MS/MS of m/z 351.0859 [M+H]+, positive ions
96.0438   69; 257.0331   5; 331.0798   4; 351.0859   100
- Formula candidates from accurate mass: C16H10F4N4O (-1.3 ppm), C9H16F2N2O10 (+3.8 ppm), C13H20ClFN4S2 (-4.5 ppm); 61 CHNOPSFCl formulas within 5 ppm
- Identify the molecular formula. C16H10F4N4O
- Fragment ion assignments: 331.0798 C16H10F3N4O+; 257.0331 C11H5F4N2O+
- Which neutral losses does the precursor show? FH (hydrogen fluoride) to 331.0798
- Enter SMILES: O=C(Nc1ccncc1)c1cnn(-c2ccccc2F)c1C(F)(F)F
- Instrument: Orbitrap ID-X
- Collision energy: NCE 20%
